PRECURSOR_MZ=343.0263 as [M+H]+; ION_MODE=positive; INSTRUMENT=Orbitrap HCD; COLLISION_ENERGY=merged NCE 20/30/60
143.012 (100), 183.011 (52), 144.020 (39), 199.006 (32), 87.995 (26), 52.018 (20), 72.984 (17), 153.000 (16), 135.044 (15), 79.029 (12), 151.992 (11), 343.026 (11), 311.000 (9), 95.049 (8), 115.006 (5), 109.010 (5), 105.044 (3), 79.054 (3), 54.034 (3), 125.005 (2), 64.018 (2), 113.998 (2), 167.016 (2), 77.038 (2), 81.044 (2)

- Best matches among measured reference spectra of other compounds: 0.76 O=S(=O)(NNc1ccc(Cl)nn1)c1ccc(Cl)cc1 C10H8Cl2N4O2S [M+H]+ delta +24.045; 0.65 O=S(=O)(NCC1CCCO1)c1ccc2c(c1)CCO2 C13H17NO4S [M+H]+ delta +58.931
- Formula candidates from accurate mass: C12H11ClN4O4S (+0.2 ppm), C9H11F5O6S (-1.8 ppm), C10H12F6O2S2 (+2.1 ppm), C17H7FO7 (+4.2 ppm); 67 CHNOPSFCl formulas within 5 ppm
- Chemical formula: C12H11ClN4O4S
- Write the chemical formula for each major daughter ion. 199.006 C8H7O4S+, 183.011 C8H7O3S+, 153.000 C7H5O2S+, 143.012 C4H4ClN4+, 135.044 C8H7O2+
- Structure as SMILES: COC(=O)c1ccccc1S(=O)(=O)NNc1ccc(Cl)nn1
